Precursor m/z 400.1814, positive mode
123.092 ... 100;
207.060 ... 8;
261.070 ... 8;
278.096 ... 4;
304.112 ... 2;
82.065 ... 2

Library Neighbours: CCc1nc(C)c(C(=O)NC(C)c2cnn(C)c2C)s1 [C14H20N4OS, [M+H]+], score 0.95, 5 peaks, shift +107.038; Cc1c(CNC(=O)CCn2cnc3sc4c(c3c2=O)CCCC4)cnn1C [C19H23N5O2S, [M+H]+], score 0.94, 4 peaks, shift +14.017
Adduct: [M+H]+
Formula: C20H25N5O2S
Smiles: Cc1nn(C)cc1C(C)NC(=O)CCn1cnc2sc3c(c2c1=O)CCCC3
Instrument: Bruker timsTOF Pro 2
Collision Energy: 20/40/60 eV combined
Ccs: 184.4
